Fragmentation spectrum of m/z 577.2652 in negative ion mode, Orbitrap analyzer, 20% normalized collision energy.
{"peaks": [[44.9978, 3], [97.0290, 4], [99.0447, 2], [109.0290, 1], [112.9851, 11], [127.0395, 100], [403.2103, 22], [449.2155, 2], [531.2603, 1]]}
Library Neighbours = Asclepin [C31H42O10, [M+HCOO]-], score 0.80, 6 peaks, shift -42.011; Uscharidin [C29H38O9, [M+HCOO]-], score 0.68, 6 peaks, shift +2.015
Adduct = [M+HCOO]-
Formula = C29H40O9
Fragments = 127.0395 C6H7O3-; 97.0290 C5H5O2-
Class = Lipids and lipid-like molecules > Steroids and steroid derivatives > Steroid lactones
Np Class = Terpenoids / Steroids / Cardenolides
Smiles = CC1CC(O)C2(O)OC3CC4(C=O)C(CCC5C4CCC4(C)C(C6=CC(=O)OC6)CCC54O)CC3OC2O1
